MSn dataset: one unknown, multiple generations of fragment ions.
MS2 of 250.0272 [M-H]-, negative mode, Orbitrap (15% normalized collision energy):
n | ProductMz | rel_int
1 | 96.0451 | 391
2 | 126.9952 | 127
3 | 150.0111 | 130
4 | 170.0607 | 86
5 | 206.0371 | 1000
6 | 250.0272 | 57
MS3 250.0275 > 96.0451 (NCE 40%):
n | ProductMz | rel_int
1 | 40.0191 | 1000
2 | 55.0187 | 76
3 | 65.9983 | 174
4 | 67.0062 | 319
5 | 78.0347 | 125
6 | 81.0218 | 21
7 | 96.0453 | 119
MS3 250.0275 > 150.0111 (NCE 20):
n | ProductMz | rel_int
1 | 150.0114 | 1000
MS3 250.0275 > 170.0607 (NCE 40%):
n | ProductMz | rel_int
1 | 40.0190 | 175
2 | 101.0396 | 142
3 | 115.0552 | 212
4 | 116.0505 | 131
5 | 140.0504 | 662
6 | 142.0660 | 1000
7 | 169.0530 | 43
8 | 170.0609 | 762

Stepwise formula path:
C12H9ClNO3- -(C7H3ClO2)-> C5H6NO-
C12H9ClNO3- -(C4H4O3)-> C8H5ClN-
C12H9ClNO3- -(CHClO2)-> C11H8NO-
1. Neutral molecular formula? C12H10ClNO3
2. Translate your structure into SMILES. c1ccc(Cl)c(-c2noc(CC)c2C(=O)O)c1
